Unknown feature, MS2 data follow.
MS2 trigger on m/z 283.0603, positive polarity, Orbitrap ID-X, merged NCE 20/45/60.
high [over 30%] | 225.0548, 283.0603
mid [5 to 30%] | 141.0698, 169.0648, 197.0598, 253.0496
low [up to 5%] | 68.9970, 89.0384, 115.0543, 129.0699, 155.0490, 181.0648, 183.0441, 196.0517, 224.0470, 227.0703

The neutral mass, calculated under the [M+H]+ assumption, is 283.0603 - 1.0073 = 282.0530 Da.
Candidate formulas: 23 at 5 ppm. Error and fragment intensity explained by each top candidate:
C7H12FN4O5P +0.3 ppm, 100%
C16H10O5 +0.7 ppm, 100%
C14H12F2O2S +1.5 ppm, 100%
Coverage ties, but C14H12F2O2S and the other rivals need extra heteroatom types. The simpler C16H10O5 is right (+0.7 ppm; RDBE 12).
Fragment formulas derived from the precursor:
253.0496 C15H9O4+, loss of formaldehyde (CH2O)
225.0548 C14H9O3+, loss of C2H2O2
89.0384 C7H5+, loss of C9H6O5
Hit: Pseudobaptigenin, C16H10O5, c12ccc(-c3coc4cc(O)ccc4c3=O)cc1OCO2
Assign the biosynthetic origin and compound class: Shikimates and Phenylpropanoids / Isoflavonoids / Isoflavones
